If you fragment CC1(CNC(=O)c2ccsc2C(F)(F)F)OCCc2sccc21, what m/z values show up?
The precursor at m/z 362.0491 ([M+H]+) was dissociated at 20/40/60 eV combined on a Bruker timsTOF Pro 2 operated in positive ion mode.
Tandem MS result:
362.050,308  344.039,110  196.004,164  180.975,54
178.978,1000  175.998,181  167.053,627  155.992,83
151.040,52  150.983,459  149.043,964  139.058,76
135.986,154  134.019,260  125.043,143  123.027,46
115.055,69  111.027,760  105.071,148  97.011,61
CCS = 168.7
